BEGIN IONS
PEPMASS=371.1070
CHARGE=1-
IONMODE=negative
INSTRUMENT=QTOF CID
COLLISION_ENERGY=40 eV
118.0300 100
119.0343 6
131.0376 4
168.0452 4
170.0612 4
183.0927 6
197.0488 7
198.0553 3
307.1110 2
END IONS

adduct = [M-H]-
candidate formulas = C19H20N2O4S (-0.3 ppm), C17H22F2N2OS2 (+0.3 ppm), C11H22ClFN6O3S (-1.0 ppm), C13H26FN2O3PS2 (+9.7 ppm); 124 CHNOPSFCl formulas within 10 ppm
formula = C19H20N2O4S
groups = amide, nitrile, benzene ring, furan
smiles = CS(=O)C1(CNC(=O)c2ccc(COc3ccccc3C#N)o2)CCC1
